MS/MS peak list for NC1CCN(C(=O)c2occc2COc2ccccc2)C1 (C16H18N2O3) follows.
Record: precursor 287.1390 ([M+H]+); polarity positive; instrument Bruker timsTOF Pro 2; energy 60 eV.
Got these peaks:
78.0352:9[C5H4N+] 81.0344:9[C5H5O+] 109.0292:100[C6H5O2+] 115.0548:3 119.0610:25[C7H7N2+] 120.0455:3[C7H6NO+] 121.0286:12[C7H5O2+] 127.0555:11[C10H7+] 136.0392:3[C7H6NO2+] 144.0581:3[C10H8O+] 147.0561:11[C8H7N2O+] 148.0401:4[C8H6NO2+]
